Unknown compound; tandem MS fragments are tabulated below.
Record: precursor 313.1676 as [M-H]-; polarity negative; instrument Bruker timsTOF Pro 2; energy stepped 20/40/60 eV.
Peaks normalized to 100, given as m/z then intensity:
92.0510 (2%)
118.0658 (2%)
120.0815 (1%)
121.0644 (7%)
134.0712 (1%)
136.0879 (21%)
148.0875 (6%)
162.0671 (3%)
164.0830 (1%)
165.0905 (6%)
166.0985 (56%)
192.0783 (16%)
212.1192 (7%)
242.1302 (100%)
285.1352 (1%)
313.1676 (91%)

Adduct [M-H]- -> M = 313.1676 + 1.0073 = 314.1749 Da
Of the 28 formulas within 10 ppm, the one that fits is C17H22N4O2 (+1.9 ppm, RDBE 9).
Interpreting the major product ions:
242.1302 C14H16N3O-, loss of C3H5NO
192.0783 C9H10N3O2-, loss of C8H11N
166.0985 C8H12N3O-, loss of C9H9NO
148.0875 C8H10N3-, loss of C9H11NO2
136.0879 C7H10N3-, loss of C10H11NO2
Bond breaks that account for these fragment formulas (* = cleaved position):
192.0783 *C(=O)Cc1nnc(C2CCOCC2)[nH]1
166.0985 *Cc1nnc(C2CCOCC2)[nH]1
Best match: CCN(C(=O)Cc1nnc(C2CCOCC2)[nH]1)c1ccccc1 [C17H22N4O2]
